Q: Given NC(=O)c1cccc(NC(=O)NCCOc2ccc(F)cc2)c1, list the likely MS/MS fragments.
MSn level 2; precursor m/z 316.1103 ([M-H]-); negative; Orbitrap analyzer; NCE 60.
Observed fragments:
41.9983 / 9% = CNO-
69.0345 / 2%
91.0190 / 8% = C6H3O-
111.0254 / 100% = C6H4FO-
135.0567 / 6% = C7H7N2O-
160.0520 / 5% = C8H6N3O-
